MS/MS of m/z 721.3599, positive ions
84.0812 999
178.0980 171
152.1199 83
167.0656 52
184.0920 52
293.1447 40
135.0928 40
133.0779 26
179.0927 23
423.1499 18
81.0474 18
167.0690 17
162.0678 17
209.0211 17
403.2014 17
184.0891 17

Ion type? [2M+H]+
Formula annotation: C19H22F2N4O
Proposed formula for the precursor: C38H45F4N8O2+
Indicative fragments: 84.0812 = tetrahydropyridinium (piperidine type)
SMILES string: O=C(NCC1(c2ccc(F)cc2F)CC1)N1CCCCC1c1cn[nH]c1
Instrument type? Bruker timsTOF Pro 2
Which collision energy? 60 eV
Collision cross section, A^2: 255.4
